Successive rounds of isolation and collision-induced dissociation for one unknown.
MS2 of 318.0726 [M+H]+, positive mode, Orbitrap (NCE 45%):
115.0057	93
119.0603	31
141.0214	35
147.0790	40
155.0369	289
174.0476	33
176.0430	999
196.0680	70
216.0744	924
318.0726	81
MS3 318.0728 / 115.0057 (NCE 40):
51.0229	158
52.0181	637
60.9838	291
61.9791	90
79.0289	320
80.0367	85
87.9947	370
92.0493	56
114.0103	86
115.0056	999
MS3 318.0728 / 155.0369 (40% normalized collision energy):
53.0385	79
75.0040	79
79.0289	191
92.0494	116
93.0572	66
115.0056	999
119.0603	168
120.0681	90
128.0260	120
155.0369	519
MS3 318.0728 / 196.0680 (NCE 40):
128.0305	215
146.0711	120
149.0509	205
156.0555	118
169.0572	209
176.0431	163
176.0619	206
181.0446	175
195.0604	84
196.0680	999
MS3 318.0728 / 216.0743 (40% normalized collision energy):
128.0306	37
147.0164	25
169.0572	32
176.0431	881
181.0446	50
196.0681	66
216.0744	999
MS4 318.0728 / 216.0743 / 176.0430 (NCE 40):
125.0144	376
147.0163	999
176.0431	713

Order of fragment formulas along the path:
C12H12ClF3N5+, minus C8H8F3N3 gives C4H4ClN2+
C12H12ClF3N5+, minus C5H4F3N3 gives C7H8ClN2+
C12H12ClF3N5+, minus C3H4ClFN2 gives C9H8F2N3+
C12H12ClF3N5+, minus C3H3ClN2 gives C9H9F3N3+, minus C3H4 gives C6H5F3N3+
From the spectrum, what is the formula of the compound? C12H11ClF3N5. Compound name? 4-{3-[(4-chloro-1H-pyrazol-1-yl)methyl]azetidin-1-yl}-6-(trifluoromethyl)pyrimidine. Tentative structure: FC(F)(F)c1cc(N2CC(Cn3cc(Cl)cn3)C2)ncn1.
